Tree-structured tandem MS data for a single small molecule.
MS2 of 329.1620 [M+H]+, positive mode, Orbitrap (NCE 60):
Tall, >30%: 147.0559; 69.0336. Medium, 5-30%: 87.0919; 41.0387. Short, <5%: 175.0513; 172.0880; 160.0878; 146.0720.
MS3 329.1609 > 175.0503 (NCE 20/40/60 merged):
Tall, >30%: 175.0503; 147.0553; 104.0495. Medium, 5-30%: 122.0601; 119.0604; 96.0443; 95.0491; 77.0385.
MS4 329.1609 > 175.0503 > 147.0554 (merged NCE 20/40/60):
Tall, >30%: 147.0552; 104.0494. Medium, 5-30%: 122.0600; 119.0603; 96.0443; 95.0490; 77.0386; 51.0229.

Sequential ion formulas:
C17H21N4O3+ -(C8H14N2O)-> C9H7N2O2+ -(CO)-> C8H7N2O+
1. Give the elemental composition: C17H20N4O3
2. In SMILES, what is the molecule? O=C1CC(C(=O)N2CCN(C(=O)C3CC3)CC2)c2cccnc2N1
